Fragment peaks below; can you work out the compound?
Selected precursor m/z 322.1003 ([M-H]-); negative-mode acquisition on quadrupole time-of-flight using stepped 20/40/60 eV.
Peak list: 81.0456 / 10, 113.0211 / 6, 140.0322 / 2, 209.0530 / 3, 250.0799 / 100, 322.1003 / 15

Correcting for [M-H]-, the parent compound comes out at 322.1003 + 1.0073 = 323.1076 Da.
53 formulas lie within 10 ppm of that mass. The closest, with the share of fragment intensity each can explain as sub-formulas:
C15H15F2N3O3 -1.8 ppm, 100%
C10H21N5O3S2 -3.1 ppm, 100%
C10H13N9O4 -4.6 ppm, 100%
C15H15F2N3O3 and C10H13N9O4 explain the fragments about equally well. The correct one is C15H15F2N3O3 (-1.8 ppm, RDBE 9).
Can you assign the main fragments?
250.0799 C12H10F2N3O-, loss of C3H4O2
113.0211 C6H3F2-, loss of C9H11N3O3
81.0456 C4H5N2-, loss of C11H9F2NO3
Possible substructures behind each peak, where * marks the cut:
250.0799 *N(Cc1ccc(F)c(F)c1)C(=O)c1cnn(C)c1
113.0211 *c1ccc(F)c(F)c1
81.0456 *c1cnn(C)c1
Here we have 3-{N-[(3,4-difluorophenyl)methyl]-1-(1-methyl-1H-pyrazol-4-yl)formamido}propanoic acid, C15H15F2N3O3, whose SMILES is n1(C)cc(C(=O)N(CCC(=O)O)Cc2ccc(F)c(F)c2)cn1.
